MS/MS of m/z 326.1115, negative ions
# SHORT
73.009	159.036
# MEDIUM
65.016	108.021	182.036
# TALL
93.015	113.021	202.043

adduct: [M-H]-
formula: C18H15F2N3O
fragments: 202.043 C10H5FN3O-; 182.036 C10H4N3O-; 113.021 C6H3F2-; 108.021 C4H2N3O-
name: 2,4-difluoro-N-[1-(2-phenylethyl)-1H-pyrazol-5-yl]benzamide
smiles: O=C(Nc1ccnn1CCc1ccccc1)c1ccc(F)cc1F
instrument: Bruker timsTOF Pro 2
collision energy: 40 eV
ccs: 175.2
